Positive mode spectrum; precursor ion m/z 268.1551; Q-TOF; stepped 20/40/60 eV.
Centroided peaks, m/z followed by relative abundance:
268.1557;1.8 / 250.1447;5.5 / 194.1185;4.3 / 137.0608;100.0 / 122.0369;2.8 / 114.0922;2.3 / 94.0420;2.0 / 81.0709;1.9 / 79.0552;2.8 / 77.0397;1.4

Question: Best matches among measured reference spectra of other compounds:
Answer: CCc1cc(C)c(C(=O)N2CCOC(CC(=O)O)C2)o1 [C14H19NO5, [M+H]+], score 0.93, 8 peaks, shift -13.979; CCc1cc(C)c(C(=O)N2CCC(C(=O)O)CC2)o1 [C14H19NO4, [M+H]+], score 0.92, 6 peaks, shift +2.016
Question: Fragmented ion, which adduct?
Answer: [M+H]+
Question: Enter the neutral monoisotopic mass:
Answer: 267.1471
Question: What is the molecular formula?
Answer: C14H21NO4
Question: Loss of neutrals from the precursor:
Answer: H2O (water) to 250.1447
Question: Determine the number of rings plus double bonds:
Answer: 5
Question: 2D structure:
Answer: c1(C(=O)N(CC)CC(C)C(=O)O)oc(CC)cc1C
Question: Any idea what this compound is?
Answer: 3-[N-ethyl-1-(5-ethyl-3-methylfuran-2-yl)formamido]-2-methylpropanoic acid
